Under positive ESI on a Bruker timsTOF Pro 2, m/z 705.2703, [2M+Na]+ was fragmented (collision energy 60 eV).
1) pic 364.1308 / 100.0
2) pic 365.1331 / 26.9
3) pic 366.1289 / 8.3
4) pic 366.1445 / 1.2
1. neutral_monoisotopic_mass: 341.1409
2. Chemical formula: C15H23N3O4S
